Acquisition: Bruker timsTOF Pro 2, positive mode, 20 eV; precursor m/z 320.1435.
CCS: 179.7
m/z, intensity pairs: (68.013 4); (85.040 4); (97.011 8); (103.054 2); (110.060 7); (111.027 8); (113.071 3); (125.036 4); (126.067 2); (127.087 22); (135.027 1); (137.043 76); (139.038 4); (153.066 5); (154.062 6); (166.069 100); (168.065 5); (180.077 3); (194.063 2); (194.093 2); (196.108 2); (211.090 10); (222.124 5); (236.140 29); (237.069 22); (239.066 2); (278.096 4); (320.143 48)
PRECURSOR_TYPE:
[M+H]+
Predicted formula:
C16H21N3O2S
Annotation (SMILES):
CC(C)c1cc(NC(=O)CN2CCCC2c2cccs2)on1
